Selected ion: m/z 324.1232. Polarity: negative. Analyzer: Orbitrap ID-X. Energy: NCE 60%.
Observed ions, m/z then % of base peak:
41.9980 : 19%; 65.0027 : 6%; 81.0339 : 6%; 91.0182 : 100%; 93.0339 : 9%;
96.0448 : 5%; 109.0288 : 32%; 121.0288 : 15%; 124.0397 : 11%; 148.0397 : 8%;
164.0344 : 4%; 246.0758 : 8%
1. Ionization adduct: [M-H]-
2. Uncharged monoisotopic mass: 325.1314
3. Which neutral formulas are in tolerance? C10H18F3N7S (+2.5 ppm), C19H19NO4 (-2.9 ppm), C12H24FN3O2S2 (+3.3 ppm); 25 CHNOPSFCl formulas within 5 ppm
4. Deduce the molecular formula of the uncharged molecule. C19H19NO4
5. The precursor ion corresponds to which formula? C19H18NO4-
6. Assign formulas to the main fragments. 124.0397 C6H6NO2-; 121.0288 C7H5O2-; 109.0288 C6H5O2-; 91.0182 C6H3O-; 41.9980 CNO-
7. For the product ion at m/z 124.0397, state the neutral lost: C13H12O2
8. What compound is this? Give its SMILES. O=C(NCC(O)(c1ccccc1)C1CC1)c1ccc2c(c1)OCO2
